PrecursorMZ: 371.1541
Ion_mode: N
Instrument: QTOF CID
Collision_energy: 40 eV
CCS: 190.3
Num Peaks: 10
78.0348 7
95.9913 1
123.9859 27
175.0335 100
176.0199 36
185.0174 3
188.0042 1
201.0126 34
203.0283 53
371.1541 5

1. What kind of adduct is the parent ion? [M-H]-
2. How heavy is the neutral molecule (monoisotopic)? 372.1620
3. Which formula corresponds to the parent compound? C19H24N4O2S
4. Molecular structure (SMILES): CC(C)N1CCC(NC(=O)c2sccc2NC(=O)c2ccncc2)CC1
